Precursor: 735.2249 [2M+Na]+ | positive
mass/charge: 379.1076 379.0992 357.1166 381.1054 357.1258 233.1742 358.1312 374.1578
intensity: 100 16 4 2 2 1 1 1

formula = C19H17FN2O4
instrument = Bruker timsTOF Pro 2
collision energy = 20 eV
ccs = 249.7
